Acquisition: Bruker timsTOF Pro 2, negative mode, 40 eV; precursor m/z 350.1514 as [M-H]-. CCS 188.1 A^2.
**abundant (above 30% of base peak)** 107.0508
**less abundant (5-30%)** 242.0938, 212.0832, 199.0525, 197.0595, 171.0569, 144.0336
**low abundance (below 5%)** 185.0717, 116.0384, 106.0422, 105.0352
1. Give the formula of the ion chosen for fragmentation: C20H20N3O3-
2. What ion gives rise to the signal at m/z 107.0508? C7H7O-
3. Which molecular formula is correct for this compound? C20H21N3O3
4. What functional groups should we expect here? amide, benzene ring, pyrimidine
5. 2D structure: Cc1ccc(OCCNC(=O)CCc2nc3ccccc3c(=O)[nH]2)cc1
